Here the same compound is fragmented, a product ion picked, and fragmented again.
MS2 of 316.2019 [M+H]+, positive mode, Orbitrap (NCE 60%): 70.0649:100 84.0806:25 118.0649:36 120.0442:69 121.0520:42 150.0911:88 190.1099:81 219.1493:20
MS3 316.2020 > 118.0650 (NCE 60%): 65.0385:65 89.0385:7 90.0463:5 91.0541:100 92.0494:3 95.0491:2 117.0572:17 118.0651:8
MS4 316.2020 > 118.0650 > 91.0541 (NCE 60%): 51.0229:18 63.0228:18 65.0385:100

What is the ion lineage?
C18H26N3O2+ -(C10H18N2O2)-> C8H8N+ -(CHN)-> C7H7+
FORMULA: C18H25N3O2
SMILES: C1CN(c2ccccc2OC)CCN1C1CCN(C2CC2)C1=O
NAME: 1-cyclopropyl-3-[4-(2-methoxyphenyl)piperazin-1-yl]pyrrolidin-2-one
